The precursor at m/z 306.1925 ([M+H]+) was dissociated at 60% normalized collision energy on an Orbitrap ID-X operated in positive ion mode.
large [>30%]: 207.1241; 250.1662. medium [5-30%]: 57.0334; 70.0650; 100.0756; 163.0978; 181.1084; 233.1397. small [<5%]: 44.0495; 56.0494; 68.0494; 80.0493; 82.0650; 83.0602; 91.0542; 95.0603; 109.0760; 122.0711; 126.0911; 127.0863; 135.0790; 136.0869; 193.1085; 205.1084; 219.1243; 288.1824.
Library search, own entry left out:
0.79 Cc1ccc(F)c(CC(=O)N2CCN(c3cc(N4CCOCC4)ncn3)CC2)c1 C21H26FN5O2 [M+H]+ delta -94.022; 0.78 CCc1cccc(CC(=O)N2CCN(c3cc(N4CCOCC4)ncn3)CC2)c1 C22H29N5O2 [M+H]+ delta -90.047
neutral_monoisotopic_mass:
305.1852
Empirical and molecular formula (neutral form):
C15H23N5O2
Fragment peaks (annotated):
250.1662 C12H20N5O+, 233.1397 C12H17N4O+, 207.1241 C10H15N4O+, 181.1084 C8H13N4O+, 163.0978 C8H11N4+, 100.0756 C5H10NO+, 70.0650 C4H8N+, 57.0334 C3H5O+
Please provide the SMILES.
CCC(=O)N1CCN(c2cc(N3CCOCC3)cnn2)CC1
